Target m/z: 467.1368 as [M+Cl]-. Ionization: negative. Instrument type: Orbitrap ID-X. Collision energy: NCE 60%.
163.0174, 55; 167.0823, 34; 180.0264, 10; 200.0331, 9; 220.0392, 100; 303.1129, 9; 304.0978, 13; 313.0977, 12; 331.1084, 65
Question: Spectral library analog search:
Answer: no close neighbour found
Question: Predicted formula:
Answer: C20H24F4N2O4
Question: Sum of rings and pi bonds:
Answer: 8
Question: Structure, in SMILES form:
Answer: CC(C)(C)OC(=O)N1CCC(C(=O)NCC(=O)c2ccc(F)c(C(F)(F)F)c2)CC1
